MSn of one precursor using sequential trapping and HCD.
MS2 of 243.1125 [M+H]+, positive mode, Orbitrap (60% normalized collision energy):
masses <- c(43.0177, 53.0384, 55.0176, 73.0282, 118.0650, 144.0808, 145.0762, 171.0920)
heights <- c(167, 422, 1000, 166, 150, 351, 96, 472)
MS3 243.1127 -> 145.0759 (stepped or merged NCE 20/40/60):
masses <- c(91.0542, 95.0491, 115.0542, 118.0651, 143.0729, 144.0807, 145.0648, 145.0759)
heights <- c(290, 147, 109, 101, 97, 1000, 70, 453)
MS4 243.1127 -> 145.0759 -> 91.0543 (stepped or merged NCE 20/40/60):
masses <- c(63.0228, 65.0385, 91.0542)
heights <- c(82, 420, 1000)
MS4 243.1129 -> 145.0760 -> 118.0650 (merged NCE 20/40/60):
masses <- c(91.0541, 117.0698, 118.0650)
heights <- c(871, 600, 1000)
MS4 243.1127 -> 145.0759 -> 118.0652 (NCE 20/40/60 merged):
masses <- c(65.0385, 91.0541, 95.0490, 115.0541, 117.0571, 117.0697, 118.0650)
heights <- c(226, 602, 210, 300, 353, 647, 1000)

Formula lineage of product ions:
C14H15N2O2+ -(C5H6O2)-> C9H9N2+ -(C2H2N2)-> C7H7+
C14H15N2O2+ -(C5H6O2)-> C9H9N2+ -(CHN)-> C8H8N+
C14H15N2O2+ -(C5H6O2)-> C9H9N2+ -(CHN)-> C8H8N+
{"formula": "C14H14N2O2", "smiles": "O=C(O)C1CCC1n1cc(-c2ccccc2)cn1"}
